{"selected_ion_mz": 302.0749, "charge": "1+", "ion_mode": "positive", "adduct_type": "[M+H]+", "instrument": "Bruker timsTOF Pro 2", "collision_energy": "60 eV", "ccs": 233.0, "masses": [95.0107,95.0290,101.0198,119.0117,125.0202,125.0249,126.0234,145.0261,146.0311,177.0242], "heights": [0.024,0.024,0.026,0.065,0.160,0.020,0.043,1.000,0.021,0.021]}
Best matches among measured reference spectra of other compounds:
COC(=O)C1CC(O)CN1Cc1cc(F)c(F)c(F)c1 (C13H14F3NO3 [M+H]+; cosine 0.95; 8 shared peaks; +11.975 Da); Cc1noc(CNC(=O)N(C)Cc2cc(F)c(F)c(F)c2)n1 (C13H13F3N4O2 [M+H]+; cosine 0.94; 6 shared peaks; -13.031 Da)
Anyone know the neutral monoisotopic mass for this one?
301.0674
State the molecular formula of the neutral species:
C12H10F3N3O3
Suggested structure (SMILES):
CC(NC(=O)Cc1cc(F)c(F)cc1F)c1noc(O)n1
